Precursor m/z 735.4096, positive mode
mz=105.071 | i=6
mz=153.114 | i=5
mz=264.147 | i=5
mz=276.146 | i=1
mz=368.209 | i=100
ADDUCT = [2M+H]+
NEUTRAL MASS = 367.2008
FORMULA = C20H25N5O2
FRAGMENTS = 368.209 C20H26N5O2+, 264.147 C12H18N5O2+, 105.071 C8H9+
GROUPS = amide, lactam, benzene ring
SMILES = Cc1ccc(CN2C(=O)CCC2C(=O)NCc2nnc3n2CCCC3)cc1
INSTRUMENT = Bruker timsTOF Pro 2
COLLISION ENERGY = stepped 20/40/60 eV
CCS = 268.9
